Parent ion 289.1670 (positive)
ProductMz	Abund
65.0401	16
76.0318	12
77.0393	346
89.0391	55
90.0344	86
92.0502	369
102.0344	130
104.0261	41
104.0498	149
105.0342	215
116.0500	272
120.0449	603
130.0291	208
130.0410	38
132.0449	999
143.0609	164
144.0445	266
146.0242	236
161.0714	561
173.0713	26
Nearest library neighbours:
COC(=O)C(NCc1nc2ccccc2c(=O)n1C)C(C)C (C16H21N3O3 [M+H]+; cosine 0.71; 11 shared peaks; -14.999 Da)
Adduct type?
[M+H]+
Which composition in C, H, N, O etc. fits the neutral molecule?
C15H20N4O2
Main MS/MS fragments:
161.0714 C9H9N2O+, 144.0445 C9H6NO+, 143.0609 C9H7N2+, 130.0291 C8H4NO+, 77.0393 C6H5+
Telltale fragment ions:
77.0393 = phenyl
Structure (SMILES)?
Cn1c(CNC(=O)NC(C)(C)C)nc2ccccc2c1=O
Which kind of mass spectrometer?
Bruker timsTOF Pro 2
Which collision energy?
60 eV
